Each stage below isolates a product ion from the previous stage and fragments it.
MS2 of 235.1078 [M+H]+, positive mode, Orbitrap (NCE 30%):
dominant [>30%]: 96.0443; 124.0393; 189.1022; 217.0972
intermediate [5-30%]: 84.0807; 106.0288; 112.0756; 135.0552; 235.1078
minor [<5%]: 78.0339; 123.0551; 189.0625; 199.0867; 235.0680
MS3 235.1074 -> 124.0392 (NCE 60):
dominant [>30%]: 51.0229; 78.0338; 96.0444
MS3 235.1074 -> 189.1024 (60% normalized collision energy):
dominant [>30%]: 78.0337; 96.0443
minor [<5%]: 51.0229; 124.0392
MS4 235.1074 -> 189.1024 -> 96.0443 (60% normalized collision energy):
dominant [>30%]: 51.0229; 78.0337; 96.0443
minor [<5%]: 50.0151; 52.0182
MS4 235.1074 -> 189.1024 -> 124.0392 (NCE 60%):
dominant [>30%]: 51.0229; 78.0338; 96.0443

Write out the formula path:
C12H15N2O3+ -(C6H9NO)-> C6H6NO2+
C12H15N2O3+ -(CH2O2)-> C11H13N2O+ -(C6H7N)-> C5H6NO+
Question: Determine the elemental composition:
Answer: C12H14N2O3
Question: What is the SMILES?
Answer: O=C(O)C1CCN(C(=O)c2ccccn2)CC1
